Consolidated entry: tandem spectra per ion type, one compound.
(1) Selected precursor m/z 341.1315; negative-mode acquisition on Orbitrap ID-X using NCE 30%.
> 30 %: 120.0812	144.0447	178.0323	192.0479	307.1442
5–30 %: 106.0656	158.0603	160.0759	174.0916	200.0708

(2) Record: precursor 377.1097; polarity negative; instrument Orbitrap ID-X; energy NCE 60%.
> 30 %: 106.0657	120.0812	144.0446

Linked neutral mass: 342.1388 from 341.1315 as [M-H]-; 342.1403 from 377.1097 as [M+Cl]-
Top-ranked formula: C19H22N2O2S
Formula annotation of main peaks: from the [M-H]- precursor, 192.0479 C10H10NOS-, 178.0323 C9H8NOS-, 144.0447 C9H6NO-, 120.0812 C8H10N-, 106.0656 C7H8N-
Suggested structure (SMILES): CCc1ccccc1NC(=O)CSCC(=O)Nc1ccc(C)cc1
